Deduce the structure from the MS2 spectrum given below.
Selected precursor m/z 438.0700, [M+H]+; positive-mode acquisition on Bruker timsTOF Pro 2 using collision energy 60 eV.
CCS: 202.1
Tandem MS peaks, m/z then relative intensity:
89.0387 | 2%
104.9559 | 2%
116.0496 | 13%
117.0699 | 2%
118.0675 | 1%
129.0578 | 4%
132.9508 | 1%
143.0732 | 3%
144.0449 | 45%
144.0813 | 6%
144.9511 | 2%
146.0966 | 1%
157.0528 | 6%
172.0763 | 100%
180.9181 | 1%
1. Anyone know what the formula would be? C19H20ClN3O3S2
2. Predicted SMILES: CCn1cc(C(=O)N2CCN(S(=O)(=O)c3ccc(Cl)s3)CC2)c2ccccc21
